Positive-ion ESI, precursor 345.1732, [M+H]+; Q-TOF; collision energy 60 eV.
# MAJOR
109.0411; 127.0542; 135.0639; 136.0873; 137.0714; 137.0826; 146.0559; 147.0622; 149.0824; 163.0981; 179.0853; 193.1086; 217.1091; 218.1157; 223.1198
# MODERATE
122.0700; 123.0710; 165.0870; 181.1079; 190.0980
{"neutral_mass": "344.1649", "precursor_ion": "C18H22FN4O2+", "fragments": "223.1198 C10H15N4O2+; 163.0981 C8H11N4+; 149.0824 C7H9N4+", "formula": "C18H21FN4O2", "rdbe": "10", "groups": "alcohol; aniline nitrogen; benzene ring; morpholine; pyrrolidine; pyrimidine; aryl fluoride", "smiles": "OC1CC(c2cccc(F)c2)N(c2cc(N3CCOCC3)ncn2)C1"}
